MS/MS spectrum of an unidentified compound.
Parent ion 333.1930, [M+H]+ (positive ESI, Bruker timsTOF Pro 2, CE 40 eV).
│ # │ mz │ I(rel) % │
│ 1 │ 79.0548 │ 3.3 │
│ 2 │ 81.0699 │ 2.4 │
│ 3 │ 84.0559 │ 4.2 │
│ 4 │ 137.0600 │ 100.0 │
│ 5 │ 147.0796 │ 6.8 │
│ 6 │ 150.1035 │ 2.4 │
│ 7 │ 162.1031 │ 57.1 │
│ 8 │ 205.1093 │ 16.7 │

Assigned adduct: [M+H]+. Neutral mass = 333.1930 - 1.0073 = 332.1857 Da.
Note: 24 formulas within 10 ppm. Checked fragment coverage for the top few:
C10H24N10OS +0.6 ppm, 91%
C15H29N2O4P -2.3 ppm, 96%
C17H24N4O3 +2.7 ppm, 100%
C11H25N8O2P +5.8 ppm, 100%
C10H21FN10O2 +7.3 ppm, 100%
Rather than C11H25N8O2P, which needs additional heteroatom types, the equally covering C17H24N4O3 is selected (+2.7 ppm, RDBE 8).
Candidate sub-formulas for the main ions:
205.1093 C10H13N4O+, loss of C7H12O2
162.1031 C9H12N3+, loss of C8H13NO3
137.0600 C8H9O2+, loss of C9H16N4O
84.0559 C3H6N3+, loss of C14H19NO3
79.0548 C6H7+, loss of C11H18N4O3
Everything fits CCc1oc(C(=O)NCC2CC(c3nncn3C)CC2O)cc1C, a C17H24N4O3 molecule.
